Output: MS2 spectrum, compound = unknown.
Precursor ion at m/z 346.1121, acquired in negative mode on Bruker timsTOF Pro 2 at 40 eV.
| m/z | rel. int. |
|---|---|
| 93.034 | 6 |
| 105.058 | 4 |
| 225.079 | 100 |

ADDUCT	[M-H]-
NEUTRAL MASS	347.1191
PRECURSOR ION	C18H20NO4S-
FRAGMENTS	225.079 C14H11NO2-, 93.034 C6H5O-
FORMULA	C18H21NO4S
RDBE	9
GROUPS	amide, sulfone, phenol, benzene ring
SMILES	c1cccc(O)c1C(=O)Nc1cccc(CS(=O)(=O)C(C)(C)C)c1
